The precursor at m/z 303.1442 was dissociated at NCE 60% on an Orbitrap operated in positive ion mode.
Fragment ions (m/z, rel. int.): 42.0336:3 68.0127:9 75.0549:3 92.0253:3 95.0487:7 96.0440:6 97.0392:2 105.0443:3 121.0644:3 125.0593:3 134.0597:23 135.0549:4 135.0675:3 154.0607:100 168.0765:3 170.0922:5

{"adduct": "[M+H]+", "formula": "C15H18N4O3", "smiles": "CCN(N=Cc1ccc(OC)cc1)c1cc(=O)n(C)c(=O)[nH]1"}
